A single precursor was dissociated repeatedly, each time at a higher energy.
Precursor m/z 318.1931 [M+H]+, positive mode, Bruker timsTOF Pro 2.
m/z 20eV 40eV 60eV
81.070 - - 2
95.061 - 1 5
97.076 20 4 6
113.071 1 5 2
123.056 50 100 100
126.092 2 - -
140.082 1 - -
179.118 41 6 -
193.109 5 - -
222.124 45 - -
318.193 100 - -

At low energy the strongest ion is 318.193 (C16H24N5O2+), but at high energy 123.056 (C6H7N2O+) outgrows it.
FRAGMENTS: 222.124 C11H16N3O2+; 179.118 C10H15N2O+; 123.056 C6H7N2O+; 97.076 C5H9N2+
FORMULA: C16H23N5O2
SMILES: O=C(NC1CCC(Cc2nnc(CC)o2)C1)c1c(C)cnn1C
